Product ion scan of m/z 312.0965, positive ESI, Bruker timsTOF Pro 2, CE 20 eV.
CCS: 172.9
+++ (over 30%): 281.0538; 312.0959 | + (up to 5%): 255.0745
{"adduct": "[M+H]+", "neutral_mass": "311.0882", "formula": "C14H12F3N3O2", "neutral_losses": "CH5N (methylamine) to 281.0538", "name": "3-methyl-1-{6-[4-(trifluoromethyl)phenoxy]pyridin-3-yl}urea", "smiles": "CNC(=O)Nc1ccc(Oc2ccc(C(F)(F)F)cc2)nc1"}
